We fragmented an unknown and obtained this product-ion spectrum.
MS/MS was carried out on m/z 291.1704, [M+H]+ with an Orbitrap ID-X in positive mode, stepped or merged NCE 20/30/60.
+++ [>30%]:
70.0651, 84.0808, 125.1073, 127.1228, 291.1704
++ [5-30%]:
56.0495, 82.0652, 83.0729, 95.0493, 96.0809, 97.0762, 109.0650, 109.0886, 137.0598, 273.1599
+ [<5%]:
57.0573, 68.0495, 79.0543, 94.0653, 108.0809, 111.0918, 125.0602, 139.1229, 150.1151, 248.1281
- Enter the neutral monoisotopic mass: 290.1630
- Report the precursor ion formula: C16H23N2O3+
- Main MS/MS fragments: 127.1228 C7H15N2+, 84.0808 C5H10N+, 70.0651 C4H8N+
- m/z 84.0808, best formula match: C5H10N+
- Interpret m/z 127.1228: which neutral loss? C9H8O3
- Substructure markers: 70.0651 = pyrrolinium (proline/pyrrolidine immonium)
- What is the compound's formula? C16H22N2O3
- RDB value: 7
- Notes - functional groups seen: amide; methoxy; tertiary amine; benzene ring; piperazine; pyrrolidine
- Top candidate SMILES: COc1ccc(OCC(=O)N2CCN3CCCC3C2)cc1
